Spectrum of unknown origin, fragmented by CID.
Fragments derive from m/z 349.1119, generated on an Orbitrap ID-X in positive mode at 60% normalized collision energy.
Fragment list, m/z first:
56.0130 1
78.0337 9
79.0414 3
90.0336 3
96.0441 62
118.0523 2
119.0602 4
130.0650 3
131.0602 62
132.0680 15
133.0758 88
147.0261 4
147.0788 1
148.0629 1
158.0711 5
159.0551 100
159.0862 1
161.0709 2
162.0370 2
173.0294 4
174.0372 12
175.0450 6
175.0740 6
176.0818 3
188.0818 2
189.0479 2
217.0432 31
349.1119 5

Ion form [M+H]+; neutral M computed as 349.1119 - 1.0073 = 348.1046.
Formula: C19H16N4OS, +0.4 ppm, RDBE 14 (one of 51 candidates at 5 ppm).
Going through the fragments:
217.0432 C11H9N2OS+, loss of C8H8N2
175.0740 C9H9N3O+, loss of C10H8NS
175.0450 C10H9NS+, loss of C9H8N3O
174.0372 C10H8NS+, loss of C9H9N3O
159.0551 C9H7N2O+, loss of C10H10N2S
133.0758 C8H9N2+, loss of C11H8N2OS
132.0680 C8H8N2+, loss of C11H9N2OS
131.0602 C8H7N2+, loss of C11H10N2OS
78.0337 C5H4N+, loss of C14H13N3OS
For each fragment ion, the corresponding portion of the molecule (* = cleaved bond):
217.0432 *C(=O)NCc1cncc(-c2cccs2)c1
175.0740 *NC(=O)c1c(C)nc2ccccn12
175.0450 *Cc1cncc(-c2cccs2)c1
174.0372 *Cc1cncc(-c2cccs2)c1
With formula C19H16N4OS, the structure that explains the spectrum is c1csc(-c2cncc(CNC(=O)c3c(C)nc4ccccn34)c2)c1.
